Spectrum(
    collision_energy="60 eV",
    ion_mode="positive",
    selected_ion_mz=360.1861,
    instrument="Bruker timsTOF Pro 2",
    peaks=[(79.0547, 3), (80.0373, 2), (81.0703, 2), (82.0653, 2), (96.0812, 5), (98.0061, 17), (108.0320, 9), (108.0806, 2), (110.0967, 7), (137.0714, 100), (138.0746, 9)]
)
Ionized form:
[M+H]+
Which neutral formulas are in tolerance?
C18H25N5OS (+2.3 ppm), C14H25N5O6 (-4.6 ppm), C19H26N3O2P (+7.1 ppm), C11H30N5O4PS (+8.9 ppm), C12H30N3O7P (-9.2 ppm); 48 CHNOPSFCl formulas within 10 ppm
Which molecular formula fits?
C18H25N5OS
Which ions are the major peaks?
137.0714 C7H9N2O+; 110.0967 C7H12N+; 98.0061 C4H4NS+; 96.0812 C6H10N+; 79.0547 C6H7+
Proposed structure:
CCCc1cc(C(=O)N(Cc2nccs2)C2CC23CCNCC3)[nH]n1
